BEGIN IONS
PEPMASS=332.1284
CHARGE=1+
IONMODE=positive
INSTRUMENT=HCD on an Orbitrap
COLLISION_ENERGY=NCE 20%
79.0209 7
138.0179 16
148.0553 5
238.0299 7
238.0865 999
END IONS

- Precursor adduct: [M+H]+
- Which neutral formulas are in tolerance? C21H17NO3 (+0.8 ppm), C13H27ClFNOS2 (+1.4 ppm), C12H27FNO2PS2 (+1.9 ppm), C10H20ClF2N5O3 (-3.5 ppm); 30 CHNOPSFCl formulas within 5 ppm
- Chemical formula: C21H17NO3
- Rings/DBs: 14
- Functional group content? lactam; phenol; benzene ring
- Inferred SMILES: Cc1cccc2c1NC(=O)C2(c1ccc(O)cc1)c1ccc(O)cc1
- Chemical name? BHPI
